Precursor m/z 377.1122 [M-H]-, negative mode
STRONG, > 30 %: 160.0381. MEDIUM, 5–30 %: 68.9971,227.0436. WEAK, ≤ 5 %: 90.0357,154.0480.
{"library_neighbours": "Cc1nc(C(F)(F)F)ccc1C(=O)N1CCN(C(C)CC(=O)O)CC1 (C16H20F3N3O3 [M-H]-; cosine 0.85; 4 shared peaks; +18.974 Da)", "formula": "C19H17F3N2O3", "smiles": "Cc1nc(C(F)(F)F)ccc1C(=O)N1C(C(=O)O)CCC1c1ccccc1", "instrument": "Bruker timsTOF Pro 2", "collision_energy": "60 eV", "ccs": "185.9"}
